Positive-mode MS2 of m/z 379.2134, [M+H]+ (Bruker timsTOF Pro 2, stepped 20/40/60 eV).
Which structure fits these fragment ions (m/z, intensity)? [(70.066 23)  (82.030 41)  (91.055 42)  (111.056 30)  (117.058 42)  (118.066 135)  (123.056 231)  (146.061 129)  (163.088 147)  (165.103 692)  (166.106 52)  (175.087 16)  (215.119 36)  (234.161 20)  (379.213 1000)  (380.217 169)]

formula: C22H26N4O2
name: 3-({1-[2-(pyridin-3-yl)cyclopropanecarbonyl]pyrrolidin-3-yl}oxy)-2-(pyrrolidin-1-yl)pyridine
smiles: C1CCCN1c1ncccc1OC1CCN(C(=O)C2CC2c2cccnc2)C1
